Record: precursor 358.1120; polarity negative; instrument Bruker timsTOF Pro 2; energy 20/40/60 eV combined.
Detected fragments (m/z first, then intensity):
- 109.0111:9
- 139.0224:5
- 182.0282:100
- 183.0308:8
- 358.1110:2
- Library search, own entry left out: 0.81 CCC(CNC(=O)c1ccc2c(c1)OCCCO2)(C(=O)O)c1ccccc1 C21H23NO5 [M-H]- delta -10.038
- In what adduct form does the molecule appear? [M-H]-
- Formulas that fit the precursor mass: C19H21NO4S (+0.4 ppm), C14H16F3N5O3 (-3.5 ppm), C23H13N5 (+6.1 ppm), C11H17F4N5O4 (-6.7 ppm), C12H21ClF3N5S (+9.6 ppm); 84 CHNOPSFCl formulas within 10 ppm
- Neutral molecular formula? C19H21NO4S
- Major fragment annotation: 182.0282 C8H8NO2S-; 139.0224 C7H7OS-; 109.0111 C6H5S-
- Functional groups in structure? carboxylic acid; amide; benzene ring; thiophene
- Structure, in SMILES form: CCC(CNC(=O)c1cc2c(s1)CCOC2)(C(=O)O)c1ccccc1
